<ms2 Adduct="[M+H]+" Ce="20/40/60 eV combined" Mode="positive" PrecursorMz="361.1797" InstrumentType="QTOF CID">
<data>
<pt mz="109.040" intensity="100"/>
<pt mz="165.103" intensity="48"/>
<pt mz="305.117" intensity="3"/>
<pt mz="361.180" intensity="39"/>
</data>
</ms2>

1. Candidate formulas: C19H25ClN4O (+2.0 ppm), C15H30ClFO6 (+2.6 ppm), C15H31Cl2FN2O2 (-6.2 ppm), C16H29ClN4OS (-7.3 ppm), C19H30ClFOS (+9.5 ppm); 67 CHNOPSFCl formulas within 10 ppm
2. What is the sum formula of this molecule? C19H25ClN4O
3. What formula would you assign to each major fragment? 305.117 C15H18ClN4O+; 109.040 C5H5N2O+
4. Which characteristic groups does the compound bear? amide; aniline nitrogen; benzene ring; pyrrolidine; pyrazole; aryl chloride
5. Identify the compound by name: 1-tert-butyl-N-[1-(4-chlorophenyl)pyrrolidin-3-yl]-3-methyl-1H-pyrazole-4-carboxamide
6. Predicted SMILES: N(C(=O)c1cn(C(C)(C)C)nc1C)C1CCN(c2ccc(Cl)cc2)C1
